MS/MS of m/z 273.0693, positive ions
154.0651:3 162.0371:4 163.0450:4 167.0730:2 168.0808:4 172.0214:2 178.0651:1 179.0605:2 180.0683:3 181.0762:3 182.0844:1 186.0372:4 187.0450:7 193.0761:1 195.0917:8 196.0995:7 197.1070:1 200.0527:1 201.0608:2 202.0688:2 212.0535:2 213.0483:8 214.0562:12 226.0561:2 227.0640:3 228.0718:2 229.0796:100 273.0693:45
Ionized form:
[M+H]+
Possible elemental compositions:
C14H12N2O2S (+0.3 ppm), C14H9F5 (-1.5 ppm), C11H16ClF3S (+2.5 ppm), C8H18Cl2N4S (-3.3 ppm), C11H10F2N2O4 (+4.3 ppm); 19 CHNOPSFCl formulas within 5 ppm
Which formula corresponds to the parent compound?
C14H12N2O2S
Annotated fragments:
229.0796 C13H13N2S+, 214.0562 C12H10N2S+, 213.0483 C12H9N2S+, 163.0450 C9H9NS+, 162.0371 C9H8NS+
Neutral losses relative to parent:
CO2 (carbon dioxide) to 229.0796
SMILES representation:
Cc1cc(C)c2c(-n3cccc3)c(C(=O)O)sc2n1
Which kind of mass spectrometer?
Orbitrap ID-X
Which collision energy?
NCE 20/30/60 merged
